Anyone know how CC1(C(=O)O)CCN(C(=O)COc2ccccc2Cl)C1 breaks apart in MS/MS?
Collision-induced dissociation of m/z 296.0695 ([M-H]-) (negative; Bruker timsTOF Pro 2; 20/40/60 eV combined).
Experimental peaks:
productMz = [126.0115, 126.9952, 128.0714, 184.0170, 194.0749, 296.0692]
y = [3, 100, 16, 7, 2, 64]
